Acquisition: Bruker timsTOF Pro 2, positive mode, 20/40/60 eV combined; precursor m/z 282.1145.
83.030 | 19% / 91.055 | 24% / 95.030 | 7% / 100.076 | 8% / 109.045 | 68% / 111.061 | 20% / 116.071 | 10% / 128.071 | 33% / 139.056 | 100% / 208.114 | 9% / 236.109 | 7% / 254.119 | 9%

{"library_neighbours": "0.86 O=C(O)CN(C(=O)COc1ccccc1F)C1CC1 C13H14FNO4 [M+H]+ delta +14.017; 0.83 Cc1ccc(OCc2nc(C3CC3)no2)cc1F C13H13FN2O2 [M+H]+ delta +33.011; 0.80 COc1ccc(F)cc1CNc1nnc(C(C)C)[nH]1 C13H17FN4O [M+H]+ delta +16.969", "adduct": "[M+H]+", "formula": "C14H16FNO4", "precursor_ion": "C14H17FNO4+", "smiles": "Cc1ccc(F)c(OCC(=O)N(CC(=O)O)C2CC2)c1"}
